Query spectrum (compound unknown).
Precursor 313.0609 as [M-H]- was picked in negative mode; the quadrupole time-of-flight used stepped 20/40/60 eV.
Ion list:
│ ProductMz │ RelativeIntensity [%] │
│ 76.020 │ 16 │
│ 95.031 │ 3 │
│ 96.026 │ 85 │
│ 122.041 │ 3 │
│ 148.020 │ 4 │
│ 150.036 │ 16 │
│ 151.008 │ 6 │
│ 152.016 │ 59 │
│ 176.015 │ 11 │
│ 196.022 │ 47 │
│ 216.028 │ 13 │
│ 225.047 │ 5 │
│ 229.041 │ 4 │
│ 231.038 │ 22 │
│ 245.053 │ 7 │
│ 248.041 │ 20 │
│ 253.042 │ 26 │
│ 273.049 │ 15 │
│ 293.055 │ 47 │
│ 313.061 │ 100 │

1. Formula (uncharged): C14H10F4N2O2
2. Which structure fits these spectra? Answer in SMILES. N(C(=O)c1ccncc1F)c1ccc(F)cc1OCC(F)F
